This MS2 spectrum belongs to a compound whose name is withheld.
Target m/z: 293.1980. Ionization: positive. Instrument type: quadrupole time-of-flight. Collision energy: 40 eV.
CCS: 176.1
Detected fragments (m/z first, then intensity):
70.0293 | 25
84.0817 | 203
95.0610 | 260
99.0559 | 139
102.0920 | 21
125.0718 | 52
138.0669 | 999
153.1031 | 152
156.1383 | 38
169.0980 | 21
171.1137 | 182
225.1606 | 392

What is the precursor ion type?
[M+H]+
Uncharged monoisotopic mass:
292.1899
Note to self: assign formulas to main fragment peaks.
225.1606 C12H21N2O2+, 171.1137 C8H15N2O2+, 138.0669 C6H8N3O+, 95.0610 C5H7N2+, 84.0817 C5H10N+
Neutral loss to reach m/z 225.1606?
C3H4N2
Telltale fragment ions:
84.0817 = tetrahydropyridinium (piperidine type)
What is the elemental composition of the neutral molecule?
C15H24N4O2
Name:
4-(cyclopropylmethoxy)-N-[2-(1H-pyrazol-1-yl)ethyl]piperidine-1-carboxamide
SMILES:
O=C(NCCn1cccn1)N1CCC(OCC2CC2)CC1
